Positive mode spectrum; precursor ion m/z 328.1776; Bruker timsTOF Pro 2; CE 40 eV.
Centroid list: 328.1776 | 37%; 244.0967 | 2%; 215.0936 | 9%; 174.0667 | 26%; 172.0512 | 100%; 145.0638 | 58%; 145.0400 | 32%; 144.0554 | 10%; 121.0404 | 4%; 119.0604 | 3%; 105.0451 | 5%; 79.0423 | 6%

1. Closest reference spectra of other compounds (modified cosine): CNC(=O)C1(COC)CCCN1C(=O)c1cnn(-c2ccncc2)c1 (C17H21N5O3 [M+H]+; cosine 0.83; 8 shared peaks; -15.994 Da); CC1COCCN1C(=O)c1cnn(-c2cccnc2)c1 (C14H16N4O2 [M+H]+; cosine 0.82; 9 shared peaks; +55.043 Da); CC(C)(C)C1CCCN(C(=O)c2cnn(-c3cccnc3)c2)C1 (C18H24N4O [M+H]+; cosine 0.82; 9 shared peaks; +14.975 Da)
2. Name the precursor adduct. [M+H]+
3. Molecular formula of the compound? C17H21N5O2
4. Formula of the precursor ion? C17H22N5O2+
5. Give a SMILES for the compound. C1CN(C(=O)c2cnn(-c3ccncc3)c2)C(CC(C)C)C(=O)N1
